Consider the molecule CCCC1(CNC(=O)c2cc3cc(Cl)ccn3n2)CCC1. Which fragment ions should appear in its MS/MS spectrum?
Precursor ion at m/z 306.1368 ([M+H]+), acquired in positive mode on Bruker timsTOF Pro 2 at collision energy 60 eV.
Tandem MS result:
96.9842 3%, 115.0300 5%, 116.0376 44%, 123.9954 100%, 151.0064 71%, 179.0015 47%
